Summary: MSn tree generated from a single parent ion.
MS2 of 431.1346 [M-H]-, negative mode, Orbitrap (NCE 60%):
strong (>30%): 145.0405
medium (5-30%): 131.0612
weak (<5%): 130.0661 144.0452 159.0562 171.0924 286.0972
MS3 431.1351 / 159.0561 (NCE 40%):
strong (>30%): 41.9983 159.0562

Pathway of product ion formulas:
C23H19N4O5-, minus C14H12N2O4 gives C9H7N2O-
1. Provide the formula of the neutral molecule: C23H20N4O5
2. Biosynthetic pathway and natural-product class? Alkaloids / Anthranilic acid alkaloids / Quinazoline alkaloids
3. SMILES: CC1(C)C(=O)N2c3ccccc3C3(CC(n4cnc5ccccc5c4=O)C(=O)O3)C2N1O
4. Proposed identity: Tryptoquivaline G
